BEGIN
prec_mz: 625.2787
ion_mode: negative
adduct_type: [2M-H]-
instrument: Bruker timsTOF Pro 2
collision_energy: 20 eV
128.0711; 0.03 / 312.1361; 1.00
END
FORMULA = C17H19N3O3
GROUPS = carboxylic acid; amide; benzene ring; piperidine; pyrazole
SMILES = C(=O)(O)C1CCN(C(=O)Cc2ccc(-n3cccn3)cc2)CC1
